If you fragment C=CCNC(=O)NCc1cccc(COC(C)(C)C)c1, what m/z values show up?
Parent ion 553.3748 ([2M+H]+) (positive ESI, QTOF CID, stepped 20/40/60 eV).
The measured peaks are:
105.0708 23 C8H9+
120.0816 137 C8H10N+
121.0655 32 C8H9O+
128.0631 21 C10H8+
131.0865 199 C10H11+
143.0864 214 C11H11+
160.1125 67 C11H14N+
186.0920 62 C12H12NO+
203.1187 751 C12H15N2O+
221.1293 999 C12H17N2O2+
277.1918 114 C16H25N2O2+
